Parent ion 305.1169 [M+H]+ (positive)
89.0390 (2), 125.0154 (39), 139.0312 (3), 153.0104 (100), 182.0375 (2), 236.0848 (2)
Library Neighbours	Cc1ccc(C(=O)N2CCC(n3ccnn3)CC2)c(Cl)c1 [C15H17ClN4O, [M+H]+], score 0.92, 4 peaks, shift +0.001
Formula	C15H17ClN4O
Fragments	153.0104 C8H6ClO+, 125.0154 C7H6Cl+
Diagnostic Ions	125.0154 = chlorobenzyl
Smiles	Cc1cc(Cl)cc(C(=O)N2CCC(n3ccnn3)CC2)c1
Instrument	Bruker timsTOF Pro 2
Collision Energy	40 eV
Ccs	170.4
